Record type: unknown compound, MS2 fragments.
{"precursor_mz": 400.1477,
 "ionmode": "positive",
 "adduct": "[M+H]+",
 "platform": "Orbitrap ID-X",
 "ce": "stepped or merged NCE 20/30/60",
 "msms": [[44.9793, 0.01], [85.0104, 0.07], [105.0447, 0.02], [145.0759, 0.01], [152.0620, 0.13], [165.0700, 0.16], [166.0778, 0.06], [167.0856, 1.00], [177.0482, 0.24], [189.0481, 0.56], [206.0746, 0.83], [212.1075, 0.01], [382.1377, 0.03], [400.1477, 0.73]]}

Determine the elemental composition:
C24H21N3OS
SMILES:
O=C(NCCc1csc(-c2ccccn2)n1)C(c1ccccc1)c1ccccc1
